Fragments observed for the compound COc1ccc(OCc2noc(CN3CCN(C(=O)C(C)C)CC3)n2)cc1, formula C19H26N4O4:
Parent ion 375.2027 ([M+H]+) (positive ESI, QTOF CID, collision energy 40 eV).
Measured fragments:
m/z=70.066 relInt=0.03 id=C4H8N+; m/z=82.066 relInt=0.02 id=C5H8N+; m/z=99.092 relInt=1.00 id=C5H11N2+; m/z=114.092 relInt=0.13 id=C6H12NO+; m/z=140.108 relInt=0.07 id=C8H14NO+; m/z=169.134 relInt=0.90 id=C9H17N2O+; m/z=191.082 relInt=0.02 id=C10H11N2O2+
CCS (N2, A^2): 178.0
